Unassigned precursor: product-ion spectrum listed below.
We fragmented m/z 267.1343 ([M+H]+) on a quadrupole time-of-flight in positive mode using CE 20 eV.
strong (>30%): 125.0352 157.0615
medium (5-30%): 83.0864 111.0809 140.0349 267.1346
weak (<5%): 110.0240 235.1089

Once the [M+H]+ adduct is accounted for, M = 267.1343 - 1.0073 = 266.1270 Da.
16 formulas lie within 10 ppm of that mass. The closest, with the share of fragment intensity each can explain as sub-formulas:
C13H18N2O4 +1.4 ppm, 92%
C11H20F2N2OS +2.2 ppm, 59%
C7H19N6O3P +5.3 ppm, 47%
Unlike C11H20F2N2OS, C13H18N2O4 can explain m/z 125.0352, namely as C5H5N2O2+.
The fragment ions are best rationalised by C13H18N2O4 (delta +1.4 ppm, RDBE 6).
Peak-by-peak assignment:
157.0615 C6H9N2O3+, loss of C7H10O
140.0349 C6H6NO3+, loss of C7H13NO
125.0352 C5H5N2O2+, loss of C8H14O2
111.0809 C7H11O+, loss of C6H8N2O3
83.0864 C6H11+, loss of C7H8N2O4
Substructures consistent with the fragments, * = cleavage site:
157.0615 *NCc1ocnc1C(=O)OC
140.0349 *Cc1ocnc1C(=O)OC
111.0809 *C(=O)CCCC1CC1
83.0864 *CCCC1CC1
The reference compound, COC(=O)c1ncoc1CNC(=O)CCCC1CC1, has the formula C13H18N2O4.
